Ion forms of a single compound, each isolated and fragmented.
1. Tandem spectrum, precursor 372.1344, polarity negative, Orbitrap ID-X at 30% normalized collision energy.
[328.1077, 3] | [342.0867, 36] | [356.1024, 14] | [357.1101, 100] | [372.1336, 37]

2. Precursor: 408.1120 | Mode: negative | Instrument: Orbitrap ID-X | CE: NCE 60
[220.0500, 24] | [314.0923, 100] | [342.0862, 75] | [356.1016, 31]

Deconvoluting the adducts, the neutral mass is 373.1417 from 372.1344 as [M-H]-; 373.1426 from 408.1120 as [M+Cl]-.
Provide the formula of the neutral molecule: C22H19N3O3. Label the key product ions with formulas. from the [M+Cl]- precursor, 314.0923 C19H12N3O2-. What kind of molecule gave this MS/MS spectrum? Benzenoids > Benzene and substituted derivatives > Diphenylethers. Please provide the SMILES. COc1cc2ncnc(Nc3ccc(Oc4ccccc4)cc3)c2cc1OC.
